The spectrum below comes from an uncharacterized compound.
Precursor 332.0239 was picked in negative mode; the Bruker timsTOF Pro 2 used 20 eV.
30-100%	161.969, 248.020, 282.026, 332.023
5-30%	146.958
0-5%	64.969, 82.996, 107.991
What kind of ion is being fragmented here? [M-H]-
State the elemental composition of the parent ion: C13H12F2NO3S2-
Product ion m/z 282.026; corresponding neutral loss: CF2
So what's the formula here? C13H13F2NO3S2
Structure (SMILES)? Cc1ccc(OC(F)F)c(CNS(=O)(=O)c2ccsc2)c1
What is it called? N-{[2-(difluoromethoxy)-5-methylphenyl]methyl}thiophene-3-sulfonamide
